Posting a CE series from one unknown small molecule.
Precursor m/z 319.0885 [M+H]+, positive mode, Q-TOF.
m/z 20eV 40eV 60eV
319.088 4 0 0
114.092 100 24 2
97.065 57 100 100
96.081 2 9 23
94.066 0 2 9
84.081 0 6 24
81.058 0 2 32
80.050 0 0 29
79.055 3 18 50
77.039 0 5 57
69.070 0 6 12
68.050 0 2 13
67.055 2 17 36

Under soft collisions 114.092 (C6H12NO+) leads; under hard collisions 97.065 (C6H9O+) leads.
{"fragments": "114.092 C6H12NO+; 97.065 C6H9O+; 96.081 C6H10N+; 84.081 C5H10N+; 81.058 C5H7N+; 80.050 C5H6N+; 79.055 C6H7+; 77.039 C6H5+", "formula": "C13H19ClN2O3S", "name": "N-[4-(aminomethyl)oxan-4-yl]-2-chloro-5-methylbenzene-1-sulfonamide", "smiles": "Cc1ccc(Cl)c(S(=O)(=O)NC2(CN)CCOCC2)c1"}
